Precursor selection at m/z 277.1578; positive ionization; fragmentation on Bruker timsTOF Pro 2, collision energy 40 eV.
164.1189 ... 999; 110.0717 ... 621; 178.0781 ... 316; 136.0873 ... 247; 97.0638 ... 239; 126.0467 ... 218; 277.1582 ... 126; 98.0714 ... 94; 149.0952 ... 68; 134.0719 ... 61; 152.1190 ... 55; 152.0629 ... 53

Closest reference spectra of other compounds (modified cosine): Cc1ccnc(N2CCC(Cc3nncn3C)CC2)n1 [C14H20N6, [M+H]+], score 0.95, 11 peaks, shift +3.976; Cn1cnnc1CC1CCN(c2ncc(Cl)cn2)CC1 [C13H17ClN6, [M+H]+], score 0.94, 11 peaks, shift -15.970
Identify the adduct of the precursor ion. [M+H]+
Determine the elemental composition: C13H17FN6
Which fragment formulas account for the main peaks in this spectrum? 178.0781 C9H9FN3+, 164.1189 C9H14N3+, 136.0873 C7H10N3+, 110.0717 C5H8N3+, 97.0638 C4H7N3+
Hydrogen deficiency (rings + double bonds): 8
Notes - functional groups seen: piperidine; pyrimidine; aryl fluoride
Any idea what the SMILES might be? Cn1cnnc1CC1CCN(c2ncc(F)cn2)CC1
